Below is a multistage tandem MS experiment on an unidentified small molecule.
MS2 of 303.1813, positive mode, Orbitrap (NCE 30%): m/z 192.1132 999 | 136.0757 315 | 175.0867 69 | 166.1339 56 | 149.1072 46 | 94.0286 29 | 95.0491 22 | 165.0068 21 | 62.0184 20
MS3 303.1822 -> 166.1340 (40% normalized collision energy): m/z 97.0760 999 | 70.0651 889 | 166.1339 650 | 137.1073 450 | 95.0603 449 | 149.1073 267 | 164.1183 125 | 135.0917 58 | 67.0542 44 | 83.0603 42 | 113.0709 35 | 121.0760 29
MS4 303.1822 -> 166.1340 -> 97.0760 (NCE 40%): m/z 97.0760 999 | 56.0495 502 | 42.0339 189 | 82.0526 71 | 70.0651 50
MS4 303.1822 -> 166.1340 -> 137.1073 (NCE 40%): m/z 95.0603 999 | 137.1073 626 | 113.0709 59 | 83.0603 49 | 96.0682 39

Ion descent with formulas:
C16H23N4O2+ -(C7H7NO2)-> C9H16N3+ -(C4H7N)-> C5H9N2+
C16H23N4O2+ -(C7H7NO2)-> C9H16N3+ -(CH3N)-> C8H13N2+
1. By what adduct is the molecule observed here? [M+H]+
2. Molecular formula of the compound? C16H22N4O2
3. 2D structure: Cc1cc(C2CCCN(C(=O)NCCc3ccco3)C2)n[nH]1
